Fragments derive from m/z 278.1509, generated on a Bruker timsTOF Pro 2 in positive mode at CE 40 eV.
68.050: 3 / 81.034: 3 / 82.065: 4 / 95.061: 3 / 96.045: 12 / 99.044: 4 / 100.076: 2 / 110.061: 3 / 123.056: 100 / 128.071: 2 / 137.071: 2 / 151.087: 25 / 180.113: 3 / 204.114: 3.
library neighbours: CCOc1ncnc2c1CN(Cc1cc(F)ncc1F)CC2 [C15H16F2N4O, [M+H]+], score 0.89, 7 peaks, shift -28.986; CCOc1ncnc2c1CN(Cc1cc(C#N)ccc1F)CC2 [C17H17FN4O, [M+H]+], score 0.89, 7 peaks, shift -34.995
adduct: [M+H]+
formula: C14H19N3O3
fragments: 151.087 C8H11N2O+; 123.056 C6H7N2O+; 96.045 C5H6NO+
groups: carboxylic acid, tertiary amine, pyrimidine
smiles: CCOc1ncnc2c1CN(C(C(=O)O)C1CC1)CC2
name: 2-cyclopropyl-2-{4-ethoxy-5H,6H,7H,8H-pyrido[4,3-d]pyrimidin-6-yl}acetic acid
